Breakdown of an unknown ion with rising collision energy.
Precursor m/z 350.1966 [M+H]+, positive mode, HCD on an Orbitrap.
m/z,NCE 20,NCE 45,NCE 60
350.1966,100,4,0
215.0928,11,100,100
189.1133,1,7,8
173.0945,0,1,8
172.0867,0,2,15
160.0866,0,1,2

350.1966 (C20H24N5O+) is most intense at low collision energy but is overtaken by 215.0928 (C11H11N4O+) at high collision energy.
1. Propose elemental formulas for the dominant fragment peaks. 215.0928 C11H11N4O+, 172.0867 C10H10N3+
2. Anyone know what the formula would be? C20H23N5O
3. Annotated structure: Cn1nc(-c2cccnc2)cc1CNC(=O)NCCCc1ccccc1
